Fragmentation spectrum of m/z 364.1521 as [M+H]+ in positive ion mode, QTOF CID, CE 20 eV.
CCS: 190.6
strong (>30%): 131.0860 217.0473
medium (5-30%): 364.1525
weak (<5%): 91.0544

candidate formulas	C20H20F3NO2 (+0.6 ppm), C12H22ClN7O4 (+7.3 ppm), C9H20F3N7O5 (-8.2 ppm), C15H18F5N5 (-9.4 ppm); 79 CHNOPSFCl formulas within 10 ppm
formula	C20H20F3NO2
smiles	c1cccc(C(NC(=O)c2ccc(COCC(F)(F)F)cc2)C2CC2)c1
